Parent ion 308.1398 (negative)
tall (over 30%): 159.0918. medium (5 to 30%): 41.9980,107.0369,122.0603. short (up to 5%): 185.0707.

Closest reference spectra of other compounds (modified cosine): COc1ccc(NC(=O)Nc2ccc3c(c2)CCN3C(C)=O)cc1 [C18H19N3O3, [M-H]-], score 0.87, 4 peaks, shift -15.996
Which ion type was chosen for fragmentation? [M-H]-
What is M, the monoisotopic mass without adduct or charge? 309.1477
Candidate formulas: C10H23N5O4S (0.0 ppm), C13H20ClN7 (+0.7 ppm), C18H19N3O2 (-2.1 ppm), C9H21FN7O2P (-2.5 ppm), C12H24ClN3O4 (+5.0 ppm); 13 CHNOPSFCl formulas within 5 ppm
Which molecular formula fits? C18H19N3O2
What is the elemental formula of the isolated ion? C18H18N3O2-
Which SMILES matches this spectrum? COc1ccccc1NC(=O)NCCc1c[nH]c2ccccc12
Common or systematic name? 1-[2-(1H-indol-3-yl)ethyl]-3-(2-methoxyphenyl)urea
MS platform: Orbitrap ID-X
Energy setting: 30% (normalized)
